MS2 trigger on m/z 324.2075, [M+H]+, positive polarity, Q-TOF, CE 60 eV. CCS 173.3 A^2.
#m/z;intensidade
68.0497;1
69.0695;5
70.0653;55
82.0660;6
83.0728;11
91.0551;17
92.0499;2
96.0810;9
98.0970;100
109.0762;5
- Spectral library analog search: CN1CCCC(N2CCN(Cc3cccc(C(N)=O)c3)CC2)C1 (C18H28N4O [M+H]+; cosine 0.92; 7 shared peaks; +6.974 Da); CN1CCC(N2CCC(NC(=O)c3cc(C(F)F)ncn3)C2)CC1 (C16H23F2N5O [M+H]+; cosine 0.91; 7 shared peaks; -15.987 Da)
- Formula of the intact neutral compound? C20H25N3O
- Identify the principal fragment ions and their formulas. 98.0970 C6H12N+; 96.0810 C6H10N+; 91.0551 C7H7+; 83.0728 C5H9N+; 70.0653 C4H8N+
- Do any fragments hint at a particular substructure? 91.0551 = benzyl/tropylium
- SMILES: c1(NC2CCN(C)CC2)ccccc1NC(=O)Cc1ccccc1
